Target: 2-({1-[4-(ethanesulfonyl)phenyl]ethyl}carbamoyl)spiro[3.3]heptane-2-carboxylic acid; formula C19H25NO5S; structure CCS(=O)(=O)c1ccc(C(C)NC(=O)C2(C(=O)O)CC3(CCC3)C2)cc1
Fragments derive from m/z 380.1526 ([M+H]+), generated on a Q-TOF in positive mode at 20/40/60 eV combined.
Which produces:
**ABUNDANT (> 30 %)** 121.065 [C8H9O+]	138.092 [C8H12NO+]	166.087 [C9H12NO2+]	197.063 [C10H13O2S+]
**LESS ABUNDANT (5–30 %)** 77.039 [C6H5+]	91.055 [C7H7+]	93.070 [C7H9+]	95.086 [C7H11+]	103.055 [C8H7+]	184.097 [C9H14NO3+]	334.148 [C18H24NO3S+]
**LOW ABUNDANCE (≤ 5 %)** 84.081	362.143 [C19H24NO4S+]
Collision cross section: 195.1
